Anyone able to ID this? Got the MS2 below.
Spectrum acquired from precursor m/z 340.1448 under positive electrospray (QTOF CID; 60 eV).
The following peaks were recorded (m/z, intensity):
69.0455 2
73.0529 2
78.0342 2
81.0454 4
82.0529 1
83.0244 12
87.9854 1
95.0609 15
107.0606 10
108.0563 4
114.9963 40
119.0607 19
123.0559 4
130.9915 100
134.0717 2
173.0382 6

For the [M+H]+ case the neutral comes to 340.1448 - 1.0073 = 339.1375 Da.
Neutral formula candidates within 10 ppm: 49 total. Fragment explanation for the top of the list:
C10H20F2N7O2P -2.6 ppm, 100%
C14H21N5O3S +3.0 ppm, 100%
C17H23FNO3P -7.2 ppm, 96%
C9H19F2N9OS -7.7 ppm, 100%
Tied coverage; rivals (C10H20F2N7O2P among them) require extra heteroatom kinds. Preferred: C14H21N5O3S, +3.0 ppm, RDBE 7.
Proposed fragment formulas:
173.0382 C6H9N2O2S+, loss of C8H13N3O
130.9915 C3H3N2O2S+, loss of C11H19N3O
123.0559 C6H7N2O+, loss of C8H15N3O2S
119.0607 C7H7N2+, loss of C7H15N3O3S
114.9963 C3H3N2OS+, loss of C11H19N3O2
108.0563 C5H6N3+, loss of C9H16N2O3S
107.0606 C6H7N2+, loss of C8H15N3O3S
95.0609 C5H7N2+, loss of C9H15N3O3S
81.0454 C4H5N2+, loss of C10H17N3O3S
Fragment-to-structure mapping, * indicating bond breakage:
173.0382 *S(=O)(=O)c1cnn(C(C)C)c1
130.9915 *n1cc(S(*)(=O)=O)cn1
107.0606 *c1cnn(C(C)C)c1
81.0454 *C(*)c1ncc[nH]1
Formula C14H21N5O3S - structure COC1CC(c2ncc[nH]2)N(S(=O)(=O)c2cnn(C(C)C)c2)C1.
